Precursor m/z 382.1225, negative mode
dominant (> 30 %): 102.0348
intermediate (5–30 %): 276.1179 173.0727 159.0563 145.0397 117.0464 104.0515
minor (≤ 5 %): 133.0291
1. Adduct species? [M+HCOO]-
2. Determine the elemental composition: C19H19N3OS
3. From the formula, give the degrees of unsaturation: 12
4. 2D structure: N#Cc1ccc(CNc2cccc(C(=O)N3CCSCC3)c2)cc1
5. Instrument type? Bruker timsTOF Pro 2
6. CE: 60 eV
7. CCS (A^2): 194.8
